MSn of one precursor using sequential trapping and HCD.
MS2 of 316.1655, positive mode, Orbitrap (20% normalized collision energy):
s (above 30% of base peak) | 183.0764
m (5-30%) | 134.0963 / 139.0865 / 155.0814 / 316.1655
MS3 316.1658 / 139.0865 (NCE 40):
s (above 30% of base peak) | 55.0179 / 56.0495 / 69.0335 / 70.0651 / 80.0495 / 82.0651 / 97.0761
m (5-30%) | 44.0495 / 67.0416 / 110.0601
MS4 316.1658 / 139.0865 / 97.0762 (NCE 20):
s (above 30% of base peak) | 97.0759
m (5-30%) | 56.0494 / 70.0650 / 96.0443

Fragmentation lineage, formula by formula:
C17H22N3O3+, minus C10H11NO2 gives C7H11N2O+, minus C2H2O gives C5H9N2+
Question: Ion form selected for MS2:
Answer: [M+H]+
Question: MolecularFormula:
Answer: C17H21N3O3
Question: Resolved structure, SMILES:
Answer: CC1Cc2ccccc2N1C(=O)CCCN1C(=O)CN(C)C1=O
